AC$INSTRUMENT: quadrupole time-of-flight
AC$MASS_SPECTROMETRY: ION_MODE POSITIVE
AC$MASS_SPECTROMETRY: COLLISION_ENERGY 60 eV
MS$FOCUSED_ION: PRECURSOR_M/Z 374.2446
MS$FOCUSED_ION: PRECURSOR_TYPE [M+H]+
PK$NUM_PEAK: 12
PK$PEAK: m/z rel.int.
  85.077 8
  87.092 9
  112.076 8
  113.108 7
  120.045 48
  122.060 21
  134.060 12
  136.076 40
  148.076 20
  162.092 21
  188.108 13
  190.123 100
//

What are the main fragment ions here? 190.123 C12H16NO+; 136.076 C8H10NO+; 120.045 C7H6NO+
What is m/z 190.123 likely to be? C12H16NO+
Which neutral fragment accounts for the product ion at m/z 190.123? C9H16N2O2
What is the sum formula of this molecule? C21H31N3O3
Calculate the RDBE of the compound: 8
Structure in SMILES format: CC(=O)N1CCN(C(=O)C(C)Oc2ccccc2N2CCCC(C)C2)CC1
Identify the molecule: 1-(4-acetylpiperazin-1-yl)-2-[2-(3-methylpiperidin-1-yl)phenoxy]propan-1-one
